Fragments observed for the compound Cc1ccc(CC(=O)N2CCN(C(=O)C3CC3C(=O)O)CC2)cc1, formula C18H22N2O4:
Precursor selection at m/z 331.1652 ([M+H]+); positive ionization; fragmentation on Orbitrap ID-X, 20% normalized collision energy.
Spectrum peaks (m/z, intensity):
87.092:3[C4H11N2+] 105.070:22[C8H9+] 181.097:16[C9H13N2O2+] 199.108:100[C9H15N2O3+] 202.123:2[C13H16NO+] 219.150:3[C13H19N2O+] 313.155:50[C18H21N2O3+] 331.166:8[C18H23N2O4+]
